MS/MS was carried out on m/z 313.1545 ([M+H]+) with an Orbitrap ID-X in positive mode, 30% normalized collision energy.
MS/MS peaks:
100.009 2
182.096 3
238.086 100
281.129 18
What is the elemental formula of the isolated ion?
C18H21N2O3+
Write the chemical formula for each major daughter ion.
281.129 C17H17N2O2+; 238.086 C15H12NO2+
Note: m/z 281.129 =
C17H17N2O2+
State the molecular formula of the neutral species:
C18H20N2O3
Structure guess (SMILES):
COCCNC(=O)c1cccc(NC(=O)Cc2ccccc2)c1
